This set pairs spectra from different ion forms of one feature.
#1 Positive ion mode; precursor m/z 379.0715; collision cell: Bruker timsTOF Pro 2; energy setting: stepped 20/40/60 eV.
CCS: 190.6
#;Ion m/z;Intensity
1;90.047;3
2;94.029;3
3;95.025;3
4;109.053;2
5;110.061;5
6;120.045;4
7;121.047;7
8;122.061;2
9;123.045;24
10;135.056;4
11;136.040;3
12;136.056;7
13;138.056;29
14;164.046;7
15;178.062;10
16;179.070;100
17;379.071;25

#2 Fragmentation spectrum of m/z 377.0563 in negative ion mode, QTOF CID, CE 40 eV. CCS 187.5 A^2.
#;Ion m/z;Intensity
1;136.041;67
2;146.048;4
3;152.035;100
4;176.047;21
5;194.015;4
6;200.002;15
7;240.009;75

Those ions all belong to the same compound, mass 378.0642 from 379.0715 as [M+H]+; 378.0636 from 377.0563 as [M-H]-.
State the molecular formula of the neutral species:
C15H14N4O6S
Write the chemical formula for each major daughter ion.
from the [M-H]- precursor, 240.009 C8H6N3O4S-; 200.002 C7H6NO4S-; 176.047 C8H6N3O2-; 146.048 C8H6N2O-; 136.041 C7H6NO2-
Write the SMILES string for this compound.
Cc1cc(-c2nnc(NS(=O)(=O)c3ccc([N+](=O)[O-])cc3C)o2)c(C)o1
